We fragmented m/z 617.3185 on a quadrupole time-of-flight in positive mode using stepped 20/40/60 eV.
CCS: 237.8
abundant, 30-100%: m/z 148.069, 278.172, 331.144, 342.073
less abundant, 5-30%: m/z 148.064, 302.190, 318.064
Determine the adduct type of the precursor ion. [2M+H]+
Exact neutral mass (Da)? 308.1558
What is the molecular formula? C16H24N2O2S
Which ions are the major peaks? 148.064 C8H8N2O+
In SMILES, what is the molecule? OC12CCCCC1CN(C(=O)NCc1cscc1C)CC2
Putative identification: 4a-hydroxy-N-[(4-methylthiophen-3-yl)methyl]-decahydroisoquinoline-2-carboxamide
